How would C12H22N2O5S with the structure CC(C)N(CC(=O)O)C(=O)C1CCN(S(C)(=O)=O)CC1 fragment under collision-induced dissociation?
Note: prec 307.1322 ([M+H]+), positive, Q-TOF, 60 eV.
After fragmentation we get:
s, above 30% of base peak: 84.081 [C5H10N+] | m, 5-30%: 82.065 [C5H8N+], 108.011 [C2H6NO2S+], 83.073 [C5H9N+] | w, below 5%: 78.985 [CH3O2S+], 68.050 [C4H6N+], 162.059 [C6H12NO2S+], 67.042 [C4H5N+]
Ion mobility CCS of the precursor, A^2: 164.5
